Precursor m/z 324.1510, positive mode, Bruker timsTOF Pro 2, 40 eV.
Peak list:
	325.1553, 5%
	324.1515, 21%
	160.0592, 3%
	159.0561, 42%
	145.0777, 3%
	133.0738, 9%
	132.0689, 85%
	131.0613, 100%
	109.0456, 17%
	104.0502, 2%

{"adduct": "[M+H]+", "formula": "C19H18FN3O", "smiles": "O=C(Cc1c[nH]c2ncccc12)N(Cc1ccccc1F)C1CC1", "name": "N-cyclopropyl-N-[(2-fluorophenyl)methyl]-2-{1H-pyrrolo[2,3-b]pyridin-3-yl}acetamide"}
